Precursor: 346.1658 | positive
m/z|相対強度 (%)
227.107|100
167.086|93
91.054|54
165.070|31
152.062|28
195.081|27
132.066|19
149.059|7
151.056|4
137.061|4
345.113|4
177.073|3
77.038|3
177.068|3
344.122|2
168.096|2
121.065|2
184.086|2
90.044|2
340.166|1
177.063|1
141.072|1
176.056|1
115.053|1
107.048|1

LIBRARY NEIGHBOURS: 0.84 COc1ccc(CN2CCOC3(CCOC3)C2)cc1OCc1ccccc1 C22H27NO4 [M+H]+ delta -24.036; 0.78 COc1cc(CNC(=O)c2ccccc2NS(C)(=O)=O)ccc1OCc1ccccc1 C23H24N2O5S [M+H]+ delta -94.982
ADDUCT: [M+H]+
FORMULA: C19H23NO5
DIAGNOSTIC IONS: 91.054 = benzyl/tropylium, 77.038 = phenyl
SMILES: COc1cc(CNC(=O)C(C)(O)CO)ccc1OCc1ccccc1
INSTRUMENT: Bruker timsTOF Pro 2
COLLISION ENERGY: 20/40/60 eV combined
CCS: 179.7
